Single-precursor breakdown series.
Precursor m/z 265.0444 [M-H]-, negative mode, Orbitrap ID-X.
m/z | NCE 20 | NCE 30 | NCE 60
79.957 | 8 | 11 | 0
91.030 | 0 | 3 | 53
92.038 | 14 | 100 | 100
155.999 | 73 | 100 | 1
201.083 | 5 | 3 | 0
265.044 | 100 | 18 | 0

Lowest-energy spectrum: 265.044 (C12H10FN2O2S-) on top. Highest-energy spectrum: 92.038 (C5H4N2-) on top.
1. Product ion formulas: 155.999 C5H4N2O2S-; 92.038 C5H4N2-; 91.030 C5H3N2-
2. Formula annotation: C12H11FN2O2S
3. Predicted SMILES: O=S(=O)(Cc1ccc(F)cc1)Nc1cccnc1
4. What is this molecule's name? 1-(4-fluorophenyl)-N-(pyridin-3-yl)methanesulfonamide
